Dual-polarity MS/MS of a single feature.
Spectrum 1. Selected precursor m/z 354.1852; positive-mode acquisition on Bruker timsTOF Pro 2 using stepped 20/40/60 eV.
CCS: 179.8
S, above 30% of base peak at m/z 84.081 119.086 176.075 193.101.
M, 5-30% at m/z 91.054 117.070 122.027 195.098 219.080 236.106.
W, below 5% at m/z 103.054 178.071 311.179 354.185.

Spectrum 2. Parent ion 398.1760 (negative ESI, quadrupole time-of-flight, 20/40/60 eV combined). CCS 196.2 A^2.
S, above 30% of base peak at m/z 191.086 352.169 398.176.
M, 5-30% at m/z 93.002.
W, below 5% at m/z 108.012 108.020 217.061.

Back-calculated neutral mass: 353.1779 from 354.1852 as [M+H]+, 353.1778 from 398.1760 as [M+HCOO]-.
- Determine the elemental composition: C17H27N3O3S
- Fragmentation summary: from the [M+H]+ precursor, 176.075 C7H14NO2S+, 122.027 C3H8NO2S+, 119.086 C9H11+, 91.054 C7H7+, 84.081 C5H10N+
- Name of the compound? 3-[1-(ethanesulfonyl)piperidin-4-yl]-1-[1-(2-methylphenyl)ethyl]urea
- Write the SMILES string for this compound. c1(C(C)NC(=O)NC2CCN(S(=O)(=O)CC)CC2)ccccc1C
